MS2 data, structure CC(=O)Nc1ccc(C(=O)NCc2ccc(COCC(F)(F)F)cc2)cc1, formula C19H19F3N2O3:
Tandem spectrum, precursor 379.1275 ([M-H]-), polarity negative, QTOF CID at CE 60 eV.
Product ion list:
big peaks | 92.0512	133.0534 [C8H7NO-]	118.0300 [C7H4NO-]
mid-size peaks | 68.9972	91.0431 [C6H5N-]	161.0361 [C8H5N2O2-]	118.0651 [C8H8N-]	117.0446 [C7H5N2-]	99.0072 [C2H2F3O-]
small peaks | 134.0495	159.0549 [C9H7N2O-]
